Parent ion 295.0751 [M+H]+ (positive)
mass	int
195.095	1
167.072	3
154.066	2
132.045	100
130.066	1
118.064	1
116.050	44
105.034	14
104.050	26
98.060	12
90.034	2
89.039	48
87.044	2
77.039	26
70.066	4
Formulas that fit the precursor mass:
C13H11F5O2 (-0.3 ppm), C12H12FN4O2P (-1.2 ppm), C13H14N2O4S (+1.3 ppm), C13H12ClFN4O (-1.8 ppm), C10H12F6O3 (-4.2 ppm); 57 CHNOPSFCl formulas within 10 ppm
So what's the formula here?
C13H14N2O4S
Determine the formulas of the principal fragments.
116.050 C8H6N+, 98.060 C5H8NO+, 77.039 C6H5+, 70.066 C4H8N+
Give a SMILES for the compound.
O=C(O)C1CCN(S(=O)(=O)c2c[nH]c3ccccc23)C1
MS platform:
Bruker timsTOF Pro 2
Energy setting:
60 eV
CCS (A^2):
160.4
